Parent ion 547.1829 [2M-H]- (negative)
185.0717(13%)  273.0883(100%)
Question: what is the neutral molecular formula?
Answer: C14H14N2O4
Question: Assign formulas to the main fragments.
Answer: 273.0883 C14H13N2O4-; 185.0717 C11H9N2O-
Question: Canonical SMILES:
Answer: O=C(O)C1CN(C(=O)c2ccc3[nH]ccc3c2)CCO1
Question: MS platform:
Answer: Bruker timsTOF Pro 2
Question: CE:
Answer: stepped 20/40/60 eV
Question: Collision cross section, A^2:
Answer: 283.1
